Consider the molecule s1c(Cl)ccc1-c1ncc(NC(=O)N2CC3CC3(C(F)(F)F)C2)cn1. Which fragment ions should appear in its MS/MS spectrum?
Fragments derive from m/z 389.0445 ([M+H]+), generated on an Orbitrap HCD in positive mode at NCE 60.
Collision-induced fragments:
78.9403 0.03 / 148.0089 0.06 /
159.0426 0.07 / 194.0115 0.08 /
202.0069 0.10 C9H4N3OS+ / 203.0147 0.54 /
206.0115 0.04 / 237.9835 1.00 C9H5ClN3OS+
